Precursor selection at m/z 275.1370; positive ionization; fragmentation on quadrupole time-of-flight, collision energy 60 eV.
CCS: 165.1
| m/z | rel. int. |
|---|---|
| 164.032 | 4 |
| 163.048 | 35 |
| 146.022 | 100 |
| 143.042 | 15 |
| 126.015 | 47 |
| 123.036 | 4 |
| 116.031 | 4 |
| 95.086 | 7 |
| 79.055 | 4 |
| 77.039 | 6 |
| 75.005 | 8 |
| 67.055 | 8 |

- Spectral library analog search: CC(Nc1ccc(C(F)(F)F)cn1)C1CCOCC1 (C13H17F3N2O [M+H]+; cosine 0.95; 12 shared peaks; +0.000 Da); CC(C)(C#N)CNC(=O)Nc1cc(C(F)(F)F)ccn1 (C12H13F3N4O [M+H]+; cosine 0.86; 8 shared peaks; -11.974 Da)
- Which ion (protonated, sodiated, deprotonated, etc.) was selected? [M+H]+
- What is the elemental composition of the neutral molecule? C13H17F3N2O
- Report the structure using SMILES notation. OCC1CCC(Nc2ccc(C(F)(F)F)cn2)CC1
- What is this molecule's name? [(1s,4s)-4-{[5-(trifluoromethyl)pyridin-2-yl]amino}cyclohexyl]methanol
